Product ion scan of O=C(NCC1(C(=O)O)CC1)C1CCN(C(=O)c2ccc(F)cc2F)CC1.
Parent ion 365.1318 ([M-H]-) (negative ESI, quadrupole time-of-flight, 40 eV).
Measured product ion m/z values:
strong (>30%): 114.056 [C5H8NO2-]
medium (5-30%): 93.013 [C6H2F-] 113.020 [C6H3F2-] 229.078 [C13H10FN2O-] 267.095 [C13H13F2N2O2-] 365.131 [C18H19F2N2O4-]
weak (<5%): 162.036 [C9H5FNO-]
